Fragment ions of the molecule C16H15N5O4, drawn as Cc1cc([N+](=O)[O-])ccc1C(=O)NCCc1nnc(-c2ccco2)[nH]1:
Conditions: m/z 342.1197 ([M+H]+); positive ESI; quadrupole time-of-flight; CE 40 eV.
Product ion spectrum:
ms2 <- data.frame(m_z = c(164.035, 162.067, 134.072, 134.037, 118.042, 106.041, 105.034, 78.047),
  h = c(1.000, 0.588, 0.182, 0.217, 0.411, 0.456, 0.115, 0.054))
